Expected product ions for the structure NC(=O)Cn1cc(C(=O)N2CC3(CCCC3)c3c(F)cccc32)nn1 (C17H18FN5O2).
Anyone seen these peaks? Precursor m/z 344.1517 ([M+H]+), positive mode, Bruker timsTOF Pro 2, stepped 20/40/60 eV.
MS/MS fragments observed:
mz,intensity,formula
81.070,111,C6H9+
97.040,247,
124.057,273,C7H7FN+
125.035,368,
148.056,275,C9H7FN+
175.068,147,
176.051,177,C10H7FNO+
186.072,88,C12H9FN+
187.069,104,
188.087,85,C12H11FN+
190.103,102,C12H13FN+
191.063,236,
192.119,399,C12H15FN+
203.062,313,
204.120,88,
214.103,186,
243.128,680,
271.124,999,
316.146,408,
344.152,141,C17H19FN5O2+
CCS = 179.7
